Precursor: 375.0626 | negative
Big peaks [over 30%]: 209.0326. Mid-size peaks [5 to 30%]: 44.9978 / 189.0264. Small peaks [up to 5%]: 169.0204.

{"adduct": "[M+HCOO]-", "neutral_mass": "330.0650", "candidate_formulas": "C14H13F3N2O2S (-1.8 ppm), C15H17F2O2PS (-3.3 ppm), C10H16ClFN2O7 (+4.2 ppm); 49 CHNOPSFCl formulas within 5 ppm", "formula": "C14H13F3N2O2S", "precursor_ion": "C15H14F3N2O4S-", "fragments": "209.0326 C10H4F3N2-; 189.0264 C10H3F2N2-; 169.0204 C10H2FN2-", "smiles": "n1(C(C)CS(C)(=O)=O)ccc2c(C(F)(F)F)c(C#N)ccc21", "instrument": "Orbitrap ID-X", "collision_energy": "stepped or merged NCE 15/20/60"}
